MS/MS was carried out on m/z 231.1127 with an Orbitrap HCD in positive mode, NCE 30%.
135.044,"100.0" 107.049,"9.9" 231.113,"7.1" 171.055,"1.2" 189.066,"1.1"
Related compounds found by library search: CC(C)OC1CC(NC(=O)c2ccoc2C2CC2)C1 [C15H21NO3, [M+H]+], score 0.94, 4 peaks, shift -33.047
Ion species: [M+H]+
Which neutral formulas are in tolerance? C13H14N2O2 (-0.5 ppm), C5H16ClFN6O (-1.7 ppm), C10H18ClF3 (+2.2 ppm), C8H15ClN6 (+3.3 ppm), C8H17F3N2S (-4.5 ppm); 6 CHNOPSFCl formulas within 5 ppm
From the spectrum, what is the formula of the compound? C13H14N2O2
Looking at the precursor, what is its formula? C13H15N2O2+
Neutral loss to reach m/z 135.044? C5H8N2
Contained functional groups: carboxylic acid; benzene ring; pyrazole
Structure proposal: Cc1cc(C)n(Cc2ccc(C(=O)O)cc2)n1
